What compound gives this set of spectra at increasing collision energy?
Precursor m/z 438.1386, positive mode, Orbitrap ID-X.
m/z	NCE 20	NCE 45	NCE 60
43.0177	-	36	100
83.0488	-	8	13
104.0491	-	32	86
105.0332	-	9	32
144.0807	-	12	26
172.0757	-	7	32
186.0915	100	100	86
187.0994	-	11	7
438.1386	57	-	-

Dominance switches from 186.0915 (C12H12NO+) to 43.0177 (C2H3O+) across the collision energy range.
adduct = [M+H]+
fragments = 187.0994 C12H13NO+; 186.0915 C12H12NO+; 172.0757 C11H10NO+; 144.0807 C10H10N+; 43.0177 C2H3O+
formula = C24H23NO5S
name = Aleglitazar
smiles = COC(Cc1ccc(OCCc2nc(-c3ccccc3)oc2C)c2ccsc12)C(=O)O
